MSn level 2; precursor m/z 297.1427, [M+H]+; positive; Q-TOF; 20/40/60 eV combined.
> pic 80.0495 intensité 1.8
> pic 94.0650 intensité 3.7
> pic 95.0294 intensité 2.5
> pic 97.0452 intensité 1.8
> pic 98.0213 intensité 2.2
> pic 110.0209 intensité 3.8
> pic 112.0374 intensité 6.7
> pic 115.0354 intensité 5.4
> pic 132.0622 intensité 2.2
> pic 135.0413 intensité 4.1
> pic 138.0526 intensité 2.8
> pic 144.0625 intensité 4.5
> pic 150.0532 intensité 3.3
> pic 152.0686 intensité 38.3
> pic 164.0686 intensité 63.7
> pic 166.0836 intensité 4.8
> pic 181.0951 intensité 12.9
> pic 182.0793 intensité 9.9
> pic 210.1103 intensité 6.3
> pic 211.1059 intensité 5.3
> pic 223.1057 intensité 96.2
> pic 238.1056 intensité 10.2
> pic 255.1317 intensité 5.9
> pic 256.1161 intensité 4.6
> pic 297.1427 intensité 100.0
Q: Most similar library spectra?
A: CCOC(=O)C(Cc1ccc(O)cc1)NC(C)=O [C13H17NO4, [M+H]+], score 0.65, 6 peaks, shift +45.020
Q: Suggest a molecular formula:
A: C12H19F3N2O3
Q: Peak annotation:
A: 223.1057 C9H14F3N2O+; 164.0686 C7H9F3N+; 152.0686 C6H9F3N+
Q: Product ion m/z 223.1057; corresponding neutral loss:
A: C3H6O2
Q: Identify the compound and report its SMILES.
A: CCOCC(=O)N1CC(NC(C)=O)CCC1C(F)(F)F
Q: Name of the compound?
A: N-[1-(2-ethoxyacetyl)-6-(trifluoromethyl)piperidin-3-yl]acetamide
